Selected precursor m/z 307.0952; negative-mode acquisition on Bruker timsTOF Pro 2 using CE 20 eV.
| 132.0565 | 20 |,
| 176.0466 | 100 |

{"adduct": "[M-H]-", "candidate_formulas": "C15H12N6O2 (+1.0 ppm), C14H25ClOS2 (-3.4 ppm), C11H18ClFN4O3 (-8.7 ppm); 55 CHNOPSFCl formulas within 10 ppm", "formula": "C15H12N6O2", "smiles": "Cn1cnc2cc(C(=O)OCc3ccc4[nH]nnc4c3)cnc21"}
